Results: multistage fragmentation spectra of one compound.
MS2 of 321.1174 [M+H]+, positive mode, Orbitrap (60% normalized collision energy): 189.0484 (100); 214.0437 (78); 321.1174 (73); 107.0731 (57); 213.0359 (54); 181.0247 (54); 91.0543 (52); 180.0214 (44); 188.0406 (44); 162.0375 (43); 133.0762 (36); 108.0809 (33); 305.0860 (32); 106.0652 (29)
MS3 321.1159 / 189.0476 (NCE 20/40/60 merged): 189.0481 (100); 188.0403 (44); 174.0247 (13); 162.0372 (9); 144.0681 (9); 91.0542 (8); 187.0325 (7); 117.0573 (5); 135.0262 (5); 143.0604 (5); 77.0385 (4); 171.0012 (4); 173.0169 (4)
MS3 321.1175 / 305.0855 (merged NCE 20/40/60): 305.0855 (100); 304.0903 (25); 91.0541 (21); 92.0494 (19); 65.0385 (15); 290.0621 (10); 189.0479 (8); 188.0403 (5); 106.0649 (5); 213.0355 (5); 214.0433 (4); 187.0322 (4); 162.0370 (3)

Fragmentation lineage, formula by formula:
C18H17N4S+, minus CH4 gives C17H13N4S+
Formula: C18H16N4S. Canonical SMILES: Cc1cccc(Nc2ncnc3c2sc2c(C)cc(C)nc23)c1.
